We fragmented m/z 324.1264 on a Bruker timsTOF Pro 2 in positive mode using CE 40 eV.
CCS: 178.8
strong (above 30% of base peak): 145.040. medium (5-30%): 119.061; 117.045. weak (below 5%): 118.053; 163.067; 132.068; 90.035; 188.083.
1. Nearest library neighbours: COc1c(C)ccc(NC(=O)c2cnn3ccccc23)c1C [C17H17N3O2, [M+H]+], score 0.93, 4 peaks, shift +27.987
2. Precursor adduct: [M+H]+
3. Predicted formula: C17H14FN5O
4. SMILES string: N#Cc1c(F)cccc1NCCNC(=O)c1c[nH]c2ncccc12
